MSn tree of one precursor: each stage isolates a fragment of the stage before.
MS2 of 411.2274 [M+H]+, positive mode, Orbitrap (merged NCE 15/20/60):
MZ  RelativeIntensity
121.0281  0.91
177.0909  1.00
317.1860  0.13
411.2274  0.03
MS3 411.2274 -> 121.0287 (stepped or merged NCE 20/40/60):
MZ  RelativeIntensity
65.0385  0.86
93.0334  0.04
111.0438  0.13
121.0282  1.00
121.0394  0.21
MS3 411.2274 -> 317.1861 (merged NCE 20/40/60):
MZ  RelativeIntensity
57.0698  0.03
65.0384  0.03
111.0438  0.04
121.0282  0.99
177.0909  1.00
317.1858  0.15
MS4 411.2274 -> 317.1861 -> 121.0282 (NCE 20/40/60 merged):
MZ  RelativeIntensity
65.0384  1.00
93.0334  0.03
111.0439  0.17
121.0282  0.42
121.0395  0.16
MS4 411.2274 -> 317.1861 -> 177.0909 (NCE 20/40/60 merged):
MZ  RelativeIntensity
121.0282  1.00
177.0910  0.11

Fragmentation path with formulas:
C24H31N2O4+ -(C17H26N2O2)-> C7H5O2+
C24H31N2O4+ -(C6H6O)-> C18H25N2O3+ -(C11H20N2O)-> C7H5O2+
C24H31N2O4+ -(C6H6O)-> C18H25N2O3+ -(C7H12N2O)-> C11H13O2+
What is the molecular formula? C24H30N2O4
Propose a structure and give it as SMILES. CCCCOc1ccc(C(=O)NCC2CCN(C(=O)Oc3ccccc3)CC2)cc1
